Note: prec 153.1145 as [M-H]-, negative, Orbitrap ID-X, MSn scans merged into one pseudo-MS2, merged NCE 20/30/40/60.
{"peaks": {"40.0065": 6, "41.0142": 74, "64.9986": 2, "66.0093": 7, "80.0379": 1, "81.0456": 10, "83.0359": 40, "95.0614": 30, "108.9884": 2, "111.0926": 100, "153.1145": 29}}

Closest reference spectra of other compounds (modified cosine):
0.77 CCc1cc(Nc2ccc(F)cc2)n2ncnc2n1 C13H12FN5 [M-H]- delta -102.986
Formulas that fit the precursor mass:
C7H14N4 (-0.5 ppm)
Assigned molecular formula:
C7H14N4
Class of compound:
Organic nitrogen compounds > Organonitrogen compounds > Guanidines
So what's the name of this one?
Guancydine
Elucidated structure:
CC(C)(CC)N=C(N)NC#N
